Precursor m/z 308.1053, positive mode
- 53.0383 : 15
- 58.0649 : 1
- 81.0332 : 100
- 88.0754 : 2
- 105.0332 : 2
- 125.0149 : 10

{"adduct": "[M+H]+", "candidate_formulas": "C16H18ClNO3 (+1.6 ppm), C15H18NO4P (+2.2 ppm), C14H14FN3O4 (+3.9 ppm); 24 CHNOPSFCl formulas within 5 ppm", "formula": "C16H18ClNO3", "precursor_ion": "C16H19ClNO3+", "fragments": "125.0149 C7H6Cl+, 81.0332 C5H5O+, 53.0383 C4H5+", "smiles": "COCCN(Cc1ccoc1)C(=O)Cc1ccccc1Cl", "instrument": "Orbitrap ID-X", "collision_energy": "60% (normalized)"}
